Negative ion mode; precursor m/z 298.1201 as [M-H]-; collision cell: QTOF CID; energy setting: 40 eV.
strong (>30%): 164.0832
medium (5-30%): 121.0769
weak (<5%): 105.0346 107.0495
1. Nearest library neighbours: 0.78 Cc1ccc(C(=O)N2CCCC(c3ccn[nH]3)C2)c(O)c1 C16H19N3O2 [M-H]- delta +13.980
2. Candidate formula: C16H17N3O3
3. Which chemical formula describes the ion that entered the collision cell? C16H16N3O3-
4. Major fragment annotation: 164.0832 C8H10N3O-, 121.0769 C7H9N2-
5. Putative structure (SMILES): Cn1nc(C2CC2)cc1C(=O)NCc1ccc(C(=O)O)cc1
